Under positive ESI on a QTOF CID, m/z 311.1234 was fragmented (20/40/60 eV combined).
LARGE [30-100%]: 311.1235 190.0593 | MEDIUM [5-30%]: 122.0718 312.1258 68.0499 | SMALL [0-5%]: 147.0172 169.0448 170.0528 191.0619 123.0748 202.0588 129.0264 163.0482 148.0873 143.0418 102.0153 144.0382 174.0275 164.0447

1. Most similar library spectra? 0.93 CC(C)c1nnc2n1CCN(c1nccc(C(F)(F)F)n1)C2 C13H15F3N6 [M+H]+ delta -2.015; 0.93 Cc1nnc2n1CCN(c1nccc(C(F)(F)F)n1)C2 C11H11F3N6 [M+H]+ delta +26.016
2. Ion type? [M+H]+
3. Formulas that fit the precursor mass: C12H20F2N2O3S (-0.5 ppm), C13H13F3N6 (+2.4 ppm), C14H27ClOS2 (-9.9 ppm); 47 CHNOPSFCl formulas within 10 ppm
4. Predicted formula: C13H13F3N6
5. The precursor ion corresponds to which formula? C13H14F3N6+
6. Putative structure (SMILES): FC(F)(F)c1ccnc(N2CCn3c(nnc3C3CC3)C2)n1
